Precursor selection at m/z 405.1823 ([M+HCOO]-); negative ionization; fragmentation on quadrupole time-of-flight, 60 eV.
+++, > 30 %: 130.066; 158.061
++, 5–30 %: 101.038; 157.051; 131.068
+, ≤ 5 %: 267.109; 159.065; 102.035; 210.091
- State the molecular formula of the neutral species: C23H24N2O2
- functional_groups: amide, benzene ring, pyridine
- Please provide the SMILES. c1ccc(C2(NC(=O)c3cn(C)c(=O)c4ccccc34)CCCC2)cc1C
